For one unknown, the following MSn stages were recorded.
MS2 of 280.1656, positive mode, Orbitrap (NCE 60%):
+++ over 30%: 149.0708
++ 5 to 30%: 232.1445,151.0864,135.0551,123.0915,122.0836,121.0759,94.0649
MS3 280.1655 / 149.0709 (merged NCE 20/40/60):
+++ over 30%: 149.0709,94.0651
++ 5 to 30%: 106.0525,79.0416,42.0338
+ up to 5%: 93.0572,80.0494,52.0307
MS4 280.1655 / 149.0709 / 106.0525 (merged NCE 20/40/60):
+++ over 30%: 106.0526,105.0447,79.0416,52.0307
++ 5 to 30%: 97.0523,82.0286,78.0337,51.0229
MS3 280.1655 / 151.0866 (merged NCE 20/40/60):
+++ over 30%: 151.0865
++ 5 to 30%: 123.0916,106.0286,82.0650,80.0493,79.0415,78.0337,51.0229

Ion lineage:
C14H22N3O3+, minus C6H13NO2 gives C8H9N2O+, minus C2H3O gives C6H6N2+
C14H22N3O3+, minus C6H11NO2 gives C8H11N2O+
Precursor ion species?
[M+H]+
Chemical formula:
C14H21N3O3
Write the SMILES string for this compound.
CN(C)c1ccc(C(=O)NCC2(O)CCOCC2)cn1
